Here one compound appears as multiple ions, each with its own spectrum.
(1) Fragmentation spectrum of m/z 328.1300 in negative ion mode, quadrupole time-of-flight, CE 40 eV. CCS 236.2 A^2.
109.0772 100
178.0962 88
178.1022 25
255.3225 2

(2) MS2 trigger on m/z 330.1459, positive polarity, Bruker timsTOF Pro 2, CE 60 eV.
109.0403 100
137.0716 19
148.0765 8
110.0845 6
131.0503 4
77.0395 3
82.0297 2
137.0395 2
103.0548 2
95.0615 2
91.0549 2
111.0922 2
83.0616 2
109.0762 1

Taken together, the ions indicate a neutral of 329.1373 from 328.1300 as [M-H]-; 329.1386 from 330.1459 as [M+H]+.
1. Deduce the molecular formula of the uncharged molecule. C17H19N3O4
2. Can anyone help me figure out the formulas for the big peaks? from the [M-H]- precursor, 109.0772 C6H9N2-
3. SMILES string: c1(C)nn(CC)cc1C(=O)N1CCOc2ccccc2C1C(=O)O
4. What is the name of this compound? 4-(1-ethyl-3-methyl-1H-pyrazole-4-carbonyl)-2,3,4,5-tetrahydro-1,4-benzoxazepine-5-carboxylic acid
